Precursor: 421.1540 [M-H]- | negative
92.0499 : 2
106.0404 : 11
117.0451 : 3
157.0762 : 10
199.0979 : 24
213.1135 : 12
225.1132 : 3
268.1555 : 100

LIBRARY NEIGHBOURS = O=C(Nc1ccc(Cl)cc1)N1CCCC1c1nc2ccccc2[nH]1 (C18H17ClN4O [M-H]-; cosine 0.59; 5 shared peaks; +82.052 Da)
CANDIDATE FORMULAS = C20H27FN4OS2 (+0.6 ppm), C21H27ClN2O5 (+1.0 ppm), C22H23ClN6O (-2.2 ppm); 89 CHNOPSFCl formulas within 5 ppm
FORMULA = C22H23ClN6O
FRAGMENTS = 268.1555 C15H18N5-; 225.1132 C13H13N4-; 213.1135 C12H13N4-; 199.0979 C11H11N4-; 157.0762 C10H9N2-; 117.0451 C7H5N2-; 106.0404 C5H4N3-
SMILES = Cc1cc(Nc2ccccc2)nc(N2CCN(C(=O)Nc3ccc(Cl)cc3)CC2)n1
NAME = N-(4-CHLOROPHENYL)-4-[4-METHYL-6-(PHENYLAMINO)PYRIMIDIN-2-YL]PIPERAZINE-1-CARBOXAMIDE
INSTRUMENT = Orbitrap ID-X
COLLISION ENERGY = NCE 60%
